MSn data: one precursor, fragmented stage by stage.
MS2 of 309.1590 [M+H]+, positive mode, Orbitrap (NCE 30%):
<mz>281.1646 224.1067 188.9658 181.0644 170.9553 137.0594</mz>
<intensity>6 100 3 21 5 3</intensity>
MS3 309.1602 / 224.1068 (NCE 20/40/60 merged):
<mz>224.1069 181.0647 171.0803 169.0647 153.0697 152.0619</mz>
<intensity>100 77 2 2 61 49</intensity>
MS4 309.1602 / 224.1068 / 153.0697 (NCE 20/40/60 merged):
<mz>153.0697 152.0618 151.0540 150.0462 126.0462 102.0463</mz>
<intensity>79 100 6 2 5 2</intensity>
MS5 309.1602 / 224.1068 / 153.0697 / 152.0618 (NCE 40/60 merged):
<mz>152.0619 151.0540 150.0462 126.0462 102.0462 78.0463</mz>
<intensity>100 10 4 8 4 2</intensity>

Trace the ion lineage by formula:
C19H21N2O2+, minus C4H7NO gives C15H14NO+, minus C3H5NO gives C12H9+, minus H gives C12H8+
Top-ranked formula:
C19H20N2O2
Compound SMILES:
CCC1C(=O)NCCN1C(=O)c1ccc(-c2ccccc2)cc1
